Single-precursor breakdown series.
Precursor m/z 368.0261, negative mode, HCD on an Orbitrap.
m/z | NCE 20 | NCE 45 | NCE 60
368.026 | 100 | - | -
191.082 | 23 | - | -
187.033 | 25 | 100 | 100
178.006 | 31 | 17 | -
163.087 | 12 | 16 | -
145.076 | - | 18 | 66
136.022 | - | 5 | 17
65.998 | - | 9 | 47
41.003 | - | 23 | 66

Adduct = [M-H]-
Fragments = 178.006 C9H5ClNO-, 65.998 C3NO-
Formula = C18H12ClN3O2S
Smiles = N#Cc1c(NC(=O)c2cc(-c3ccccc3Cl)on2)sc2c1CCC2
